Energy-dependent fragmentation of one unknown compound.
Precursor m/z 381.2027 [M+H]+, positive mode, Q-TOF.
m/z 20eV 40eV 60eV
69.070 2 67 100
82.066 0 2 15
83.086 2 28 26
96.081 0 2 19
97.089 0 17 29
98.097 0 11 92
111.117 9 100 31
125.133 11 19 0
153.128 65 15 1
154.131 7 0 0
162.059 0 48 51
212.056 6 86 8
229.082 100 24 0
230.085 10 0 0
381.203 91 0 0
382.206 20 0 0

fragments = 212.056 C7H12F2NO2S+; 162.059 C6H12NO2S+; 153.128 C10H17O+; 125.133 C9H17+; 111.117 C8H15+; 98.097 C6H12N+; 97.089 C6H11N+; 96.081 C6H10N+
formula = C17H30F2N2O3S
smiles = CC1(C)CCCCC1CC(=O)NCC1CCN(S(=O)(=O)C(F)F)CC1
